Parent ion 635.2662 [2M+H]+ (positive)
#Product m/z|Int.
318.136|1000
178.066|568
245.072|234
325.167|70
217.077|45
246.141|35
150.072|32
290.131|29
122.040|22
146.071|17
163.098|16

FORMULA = C15H16FN5O2
FRAGMENTS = 318.136 C15H17FN5O2+, 178.066 C10H9FNO+, 150.072 C9H9FN+
SMILES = CN(C)C(=O)c1cn(C2CCN(c3ccccc3F)C2=O)nn1
INSTRUMENT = Bruker timsTOF Pro 2
COLLISION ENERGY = stepped 20/40/60 eV
CCS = 233.8
